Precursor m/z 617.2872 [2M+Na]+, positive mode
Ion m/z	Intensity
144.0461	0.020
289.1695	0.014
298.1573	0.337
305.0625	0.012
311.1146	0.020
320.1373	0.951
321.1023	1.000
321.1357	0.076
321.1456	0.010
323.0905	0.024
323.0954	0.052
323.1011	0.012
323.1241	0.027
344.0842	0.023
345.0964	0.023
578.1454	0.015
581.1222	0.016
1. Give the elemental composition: C17H19N3O2
2. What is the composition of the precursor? C34H38N6NaO4+
3. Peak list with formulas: 320.1373 C17H19N3NaO2+
4. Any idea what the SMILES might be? O=C1CCC(NC(=O)c2ccc3cc[nH]c3c2)C2(CCC2)N1
5. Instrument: Bruker timsTOF Pro 2
6. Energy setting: 20 eV
7. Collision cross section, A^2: 237.2
